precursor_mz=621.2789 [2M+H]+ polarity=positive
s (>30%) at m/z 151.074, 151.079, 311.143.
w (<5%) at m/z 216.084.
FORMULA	C15H22N2O3S
FRAGMENTS	216.084 C13H14NS+, 151.074 C9H11O2+
RDBE	6
SMILES	CCN(Cc1ccc(OC)c(OC)c1)C(=O)C1CSCN1
NAME	(4S)-N-[(3,4-dimethoxyphenyl)methyl]-N-ethyl-1,3-thiazolidine-4-carboxamide
INSTRUMENT	Bruker timsTOF Pro 2
COLLISION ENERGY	20 eV
CCS	231.9
